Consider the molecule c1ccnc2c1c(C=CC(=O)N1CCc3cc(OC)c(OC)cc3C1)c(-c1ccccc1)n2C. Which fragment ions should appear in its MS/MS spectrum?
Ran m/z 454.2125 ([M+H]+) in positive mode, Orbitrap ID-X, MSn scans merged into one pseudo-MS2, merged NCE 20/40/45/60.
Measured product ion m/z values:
# weak (≤ 5 %)
235.123,192.102,219.092,188.050,164.062,242.084,244.100,216.068,260.095
# medium (5–30 %)
233.108,263.118,190.065,454.212,217.076,163.054,231.092,191.073,246.079
# strong (> 30 %)
261.102,218.084
